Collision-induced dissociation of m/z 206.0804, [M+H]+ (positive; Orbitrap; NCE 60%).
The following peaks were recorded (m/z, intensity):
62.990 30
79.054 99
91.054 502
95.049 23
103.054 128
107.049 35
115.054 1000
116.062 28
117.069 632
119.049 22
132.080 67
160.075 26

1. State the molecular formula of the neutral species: C11H11NO3
2. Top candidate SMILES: c1cccc(C2(C(=O)O)CNC(=O)C2)c1
